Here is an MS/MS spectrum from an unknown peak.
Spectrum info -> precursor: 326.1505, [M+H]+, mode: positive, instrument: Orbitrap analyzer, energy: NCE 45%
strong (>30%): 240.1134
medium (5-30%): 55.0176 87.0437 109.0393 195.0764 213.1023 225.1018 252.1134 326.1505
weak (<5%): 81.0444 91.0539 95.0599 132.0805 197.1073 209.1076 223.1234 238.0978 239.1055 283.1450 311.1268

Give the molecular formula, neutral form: C18H19N3O3. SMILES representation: COC(=O)CCn1ccn2nc(-c3ccc(C)c(C)c3)cc2c1=O.
